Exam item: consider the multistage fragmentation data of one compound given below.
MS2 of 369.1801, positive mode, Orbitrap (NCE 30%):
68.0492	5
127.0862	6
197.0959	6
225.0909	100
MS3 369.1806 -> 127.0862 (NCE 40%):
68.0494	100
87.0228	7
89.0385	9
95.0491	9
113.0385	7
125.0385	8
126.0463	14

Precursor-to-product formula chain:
C21H25N2O4+ -(C15H14O3)-> C6H11N2O+
1. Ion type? [M+H]+
2. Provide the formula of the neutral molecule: C21H24N2O4
3. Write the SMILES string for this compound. COc1ccc(-c2ccccc2C)c(C(=O)N2CC(O)C(CC(N)=O)C2)c1
4. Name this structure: rac-2-[(3R,4S)-4-hydroxy-1-{4-methoxy-2'-methyl-[1,1'-biphenyl]-2-carbonyl}pyrrolidin-3-yl]acetamide
